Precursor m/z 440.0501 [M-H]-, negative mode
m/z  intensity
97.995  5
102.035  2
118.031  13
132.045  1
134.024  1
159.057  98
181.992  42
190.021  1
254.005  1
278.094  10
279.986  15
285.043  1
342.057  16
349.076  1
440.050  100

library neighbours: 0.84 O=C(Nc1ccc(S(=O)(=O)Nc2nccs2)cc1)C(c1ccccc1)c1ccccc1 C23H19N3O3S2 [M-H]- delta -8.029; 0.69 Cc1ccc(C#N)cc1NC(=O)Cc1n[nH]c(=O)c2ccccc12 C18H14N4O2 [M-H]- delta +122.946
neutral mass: 441.0565
candidate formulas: C19H15N5O4S2 (+1.9 ppm), C17H18ClFN5O2PS (-4.0 ppm), C15H17FN7O2PS2 (-7.5 ppm); 316 CHNOPSFCl formulas within 10 ppm
formula: C19H15N5O4S2
precursor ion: C19H14N5O4S2-
fragments: 342.057 C16H12N3O4S-; 181.992 C7H4NO3S-; 159.057 C9H7N2O-
smiles: O=C(Cc1n[nH]c(=O)c2ccccc12)Nc1ccc(S(=O)(=O)Nc2nccs2)cc1
name: 2-(4-oxo-3,4-dihydrophthalazin-1-yl)-N-{4-[(1,3-thiazol-2-yl)sulfamoyl]phenyl}acetamide
instrument: Bruker timsTOF Pro 2
collision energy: 20/40/60 eV combined
ccs: 191.4
